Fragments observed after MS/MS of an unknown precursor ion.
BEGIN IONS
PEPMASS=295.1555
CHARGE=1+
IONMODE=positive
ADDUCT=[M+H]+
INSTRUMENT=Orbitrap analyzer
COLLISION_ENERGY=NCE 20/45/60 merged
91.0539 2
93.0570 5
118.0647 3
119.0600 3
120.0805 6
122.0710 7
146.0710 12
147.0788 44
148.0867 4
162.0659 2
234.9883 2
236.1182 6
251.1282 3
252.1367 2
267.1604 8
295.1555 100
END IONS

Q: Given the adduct [M+H]+, what is the neutral mass? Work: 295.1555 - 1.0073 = 294.1482 Da.
Tolerance 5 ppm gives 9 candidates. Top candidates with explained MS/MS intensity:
C9H20ClFN8 -0.4 ppm, 45%
C17H18N4O +0.6 ppm, 98%
C14H19FN4O2 -3.3 ppm, 88%
C12H18F4N4 +5.0 ppm, 29%
m/z 251.1282: C15H15N4+ (C17H18N4O); unassigned (C14H19FN4O2).
Going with C17H18N4O here - most fragments fit it, +0.6 ppm off, RDBE 11.
Interpreting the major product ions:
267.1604 C16H19N4+, loss of carbon monoxide (CO)
148.0867 C8H10N3+, loss of C9H9NO
147.0788 C8H9N3+, loss of C9H10NO
146.0710 C8H8N3+, loss of C9H11NO
120.0805 C8H10N+, loss of C9H9N3O
118.0647 C8H8N+, loss of C9H11N3O
What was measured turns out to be Cc1cccc(N(C)C(=O)c2cc(C)nc3n[nH]c(C)c23)c1, i.e. C17H18N4O.
